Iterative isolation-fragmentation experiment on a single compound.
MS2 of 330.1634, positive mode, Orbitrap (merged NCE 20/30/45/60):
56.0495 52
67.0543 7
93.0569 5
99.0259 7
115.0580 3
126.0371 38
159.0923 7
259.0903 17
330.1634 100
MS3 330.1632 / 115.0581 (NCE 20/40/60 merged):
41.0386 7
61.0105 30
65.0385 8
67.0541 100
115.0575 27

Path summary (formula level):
C18H24N3OS+, minus C12H13N3O gives C6H11S+
Precursor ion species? [M+H]+
Composition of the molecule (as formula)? C18H23N3OS
Any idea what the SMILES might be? Cc1nc2ccccc2n1C1CN(C(=O)CSC2CCCC2)C1
